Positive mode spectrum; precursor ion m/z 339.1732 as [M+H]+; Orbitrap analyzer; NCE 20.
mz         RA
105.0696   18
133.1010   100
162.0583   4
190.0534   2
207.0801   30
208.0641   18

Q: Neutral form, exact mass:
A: 338.1664
Q: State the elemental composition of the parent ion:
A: C17H27N2O3S+
Q: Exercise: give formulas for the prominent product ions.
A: 207.0801 C7H15N2O3S+; 162.0583 C6H12NO2S+; 133.1010 C10H13+; 105.0696 C8H9+
Q: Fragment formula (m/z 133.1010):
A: C10H13+
Q: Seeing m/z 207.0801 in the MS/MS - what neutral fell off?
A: C10H12
Q: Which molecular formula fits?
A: C17H26N2O3S
Q: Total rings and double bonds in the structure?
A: 6
Q: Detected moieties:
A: amide, sulfonamide, benzene ring, piperidine
Q: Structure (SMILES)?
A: C1C(C(=O)NC(CC)c2ccc(C)cc2)CCCN1S(C)(=O)=O
